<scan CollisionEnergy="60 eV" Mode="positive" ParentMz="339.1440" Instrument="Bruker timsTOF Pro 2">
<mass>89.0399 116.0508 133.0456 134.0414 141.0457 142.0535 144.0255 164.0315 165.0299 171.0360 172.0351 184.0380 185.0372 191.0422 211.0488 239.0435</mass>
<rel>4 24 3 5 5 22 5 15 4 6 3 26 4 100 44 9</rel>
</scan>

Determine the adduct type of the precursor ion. [M+H]+. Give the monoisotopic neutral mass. 338.1354. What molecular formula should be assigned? C16H17F3N4O. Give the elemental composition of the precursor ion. C16H18F3N4O+. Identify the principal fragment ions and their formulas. 239.0435 C11H6F3N2O+; 211.0488 C10H6F3N2+. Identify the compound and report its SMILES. NC1CCN(C(=O)c2cccc(-n3nccc3C(F)(F)F)c2)CC1.
